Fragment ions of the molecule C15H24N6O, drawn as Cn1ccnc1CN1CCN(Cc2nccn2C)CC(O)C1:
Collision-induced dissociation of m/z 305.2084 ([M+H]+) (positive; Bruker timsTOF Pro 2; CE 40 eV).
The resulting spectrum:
95.0611|1.000
141.1031|0.192
113.1081|0.191
109.0767|0.163
166.0981|0.085
223.1562|0.067
83.0614|0.065
128.0951|0.046
100.0763|0.046
97.0770|0.043
70.0664|0.042
205.1455|0.041
136.0877|0.038
127.0872|0.034
138.1036|0.031
84.0818|0.029
177.1138|0.027
129.1028|0.026
82.0661|0.024
98.0845|0.022
